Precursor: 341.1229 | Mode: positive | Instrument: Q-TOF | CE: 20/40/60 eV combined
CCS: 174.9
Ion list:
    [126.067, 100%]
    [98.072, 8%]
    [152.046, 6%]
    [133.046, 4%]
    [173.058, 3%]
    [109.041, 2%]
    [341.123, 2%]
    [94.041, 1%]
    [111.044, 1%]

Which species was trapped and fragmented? [M+H]+
Top-ranked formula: C15H15F3N4O2
Best-matching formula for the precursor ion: C15H16F3N4O2+
Compound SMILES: Cn1ccnc(NC(=O)NCc2ccccc2CC(F)(F)F)c1=O
